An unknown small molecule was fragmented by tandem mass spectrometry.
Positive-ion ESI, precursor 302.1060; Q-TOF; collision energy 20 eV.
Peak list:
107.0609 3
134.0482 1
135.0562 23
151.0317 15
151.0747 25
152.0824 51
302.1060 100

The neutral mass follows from [M+H]+ as 302.1060 - 1.0073 = 301.0987 Da.
38 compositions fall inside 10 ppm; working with C16H16ClN3O (+1.8 ppm; RDBE 10).
Peak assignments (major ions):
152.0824 C7H10N3O+, loss of C9H7Cl
151.0747 C7H9N3O+, loss of C9H8Cl
151.0317 C9H8Cl+, loss of C7H9N3O
Fragment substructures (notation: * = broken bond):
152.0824 *NC(=O)NCc1ccncc1
151.0747 *NC(=O)NCc1ccncc1
151.0317 *C1CCc2cc(Cl)ccc21
It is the C16H16ClN3O compound drawn as O=C(NCc1ccncc1)NC1CCc2cc(Cl)ccc21.
